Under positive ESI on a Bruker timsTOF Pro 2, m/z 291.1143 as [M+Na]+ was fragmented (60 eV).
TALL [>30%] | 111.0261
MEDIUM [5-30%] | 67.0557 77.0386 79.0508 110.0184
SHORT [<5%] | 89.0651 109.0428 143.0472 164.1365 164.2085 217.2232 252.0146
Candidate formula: C13H20N2O2S. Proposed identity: 2-acetamido-N,2-dimethyl-N-[(5-methylthiophen-2-yl)methyl]propanamide. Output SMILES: CC(=O)NC(C)(C)C(=O)N(C)Cc1ccc(C)s1.
